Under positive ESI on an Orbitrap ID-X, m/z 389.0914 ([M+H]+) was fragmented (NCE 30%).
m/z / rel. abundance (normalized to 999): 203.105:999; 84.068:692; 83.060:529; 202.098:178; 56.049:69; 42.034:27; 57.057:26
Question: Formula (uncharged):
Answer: C17H16N4O5S
Question: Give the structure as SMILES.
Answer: Cc1c(NS(=O)(=O)c2ccccc2[N+](=O)[O-])c(=O)n(-c2ccccc2)n1C
